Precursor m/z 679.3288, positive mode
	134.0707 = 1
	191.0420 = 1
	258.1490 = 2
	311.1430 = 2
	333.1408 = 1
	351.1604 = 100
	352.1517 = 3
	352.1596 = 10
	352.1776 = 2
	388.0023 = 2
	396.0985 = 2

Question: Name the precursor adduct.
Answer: [2M+Na]+
Question: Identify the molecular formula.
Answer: C18H21FN4O
Question: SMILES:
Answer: Cc1cc(C(=O)N2CCCC(c3nncn3C3CC3)C2)ccc1F
Question: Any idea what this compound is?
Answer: 3-(4-cyclopropyl-4H-1,2,4-triazol-3-yl)-1-(4-fluoro-3-methylbenzoyl)piperidine
Question: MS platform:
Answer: Bruker timsTOF Pro 2
Question: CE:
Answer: 60 eV
Question: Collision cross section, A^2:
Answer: 256.6
